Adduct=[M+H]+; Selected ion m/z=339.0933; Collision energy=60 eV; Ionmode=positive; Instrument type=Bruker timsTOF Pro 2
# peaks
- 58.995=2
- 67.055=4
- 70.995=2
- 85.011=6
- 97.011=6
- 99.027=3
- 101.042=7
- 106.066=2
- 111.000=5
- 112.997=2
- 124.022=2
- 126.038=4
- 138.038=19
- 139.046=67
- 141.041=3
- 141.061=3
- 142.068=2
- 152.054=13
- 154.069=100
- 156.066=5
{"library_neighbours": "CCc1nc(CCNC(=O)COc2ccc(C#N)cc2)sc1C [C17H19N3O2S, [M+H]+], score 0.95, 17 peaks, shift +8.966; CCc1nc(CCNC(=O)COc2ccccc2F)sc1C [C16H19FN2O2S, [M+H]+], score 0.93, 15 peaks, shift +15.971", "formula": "C16H19ClN2O2S", "rdbe": "8", "groups": "amide, benzene ring, thiazole, aryl chloride", "smiles": "CCc1nc(CCNC(=O)COc2ccc(Cl)cc2)sc1C"}
